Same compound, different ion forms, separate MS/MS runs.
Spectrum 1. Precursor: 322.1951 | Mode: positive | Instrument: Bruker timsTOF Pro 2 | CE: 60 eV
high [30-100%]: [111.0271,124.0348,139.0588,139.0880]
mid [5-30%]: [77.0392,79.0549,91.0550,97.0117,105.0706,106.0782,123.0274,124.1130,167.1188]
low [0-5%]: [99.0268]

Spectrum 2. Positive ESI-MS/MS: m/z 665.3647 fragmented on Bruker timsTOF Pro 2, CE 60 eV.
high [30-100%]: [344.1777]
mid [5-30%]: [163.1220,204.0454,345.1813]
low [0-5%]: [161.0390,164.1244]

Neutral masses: 321.1878 from 322.1951 as [M+H]+; 321.1877 from 665.3647 as [2M+Na]+.
Question: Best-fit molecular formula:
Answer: C17H27N3OS
Question: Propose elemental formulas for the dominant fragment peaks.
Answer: from the [2M+Na]+ precursor, 344.1777 C17H27N3NaOS+; 204.0454 C9H11NNaOS+
Question: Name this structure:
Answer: N-[1-(2,5-dimethylthiophen-3-yl)ethyl]-[1,3'-bipyrrolidine]-1'-carboxamide
Question: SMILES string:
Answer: Cc1cc(C(C)NC(=O)N2CCC(N3CCCC3)C2)c(C)s1
